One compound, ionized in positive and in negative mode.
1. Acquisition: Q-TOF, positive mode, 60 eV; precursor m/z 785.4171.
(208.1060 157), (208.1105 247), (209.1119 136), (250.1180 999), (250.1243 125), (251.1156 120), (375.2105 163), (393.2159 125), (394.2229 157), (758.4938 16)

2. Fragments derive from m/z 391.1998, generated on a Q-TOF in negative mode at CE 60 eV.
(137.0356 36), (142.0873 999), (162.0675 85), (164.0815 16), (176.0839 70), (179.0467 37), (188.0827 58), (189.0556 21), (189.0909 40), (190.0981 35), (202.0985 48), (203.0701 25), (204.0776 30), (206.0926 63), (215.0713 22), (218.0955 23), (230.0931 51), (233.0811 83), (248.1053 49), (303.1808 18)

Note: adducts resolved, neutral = 392.2049 from 785.4171 as [2M+H]+, 392.2071 from 391.1998 as [M-H]-.
Q: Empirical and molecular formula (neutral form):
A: C19H28N4O5
Q: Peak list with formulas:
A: from the [M-H]- precursor, 206.0926 C10H12N3O2-, 188.0827 C10H10N3O-, 176.0839 C9H10N3O-, 162.0675 C8H8N3O-, 142.0873 C7H12NO2-
Q: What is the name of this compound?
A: 1-{3-[4-methyl-2-(morpholin-4-yl)-6-oxo-1,6-dihydropyrimidin-5-yl]propanamido}cyclohexane-1-carboxylic acid
Q: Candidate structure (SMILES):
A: Cc1nc(N2CCOCC2)[nH]c(=O)c1CCC(=O)NC1(C(=O)O)CCCCC1
